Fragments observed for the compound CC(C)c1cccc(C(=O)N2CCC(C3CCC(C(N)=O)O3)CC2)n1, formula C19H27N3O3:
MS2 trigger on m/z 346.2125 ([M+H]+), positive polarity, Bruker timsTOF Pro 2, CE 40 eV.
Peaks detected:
STRONG (above 30% of base peak): 120.082
MEDIUM (5-30%): 93.071, 148.076, 177.103, 346.212, 301.191, 165.102, 181.135
CCS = 177.7
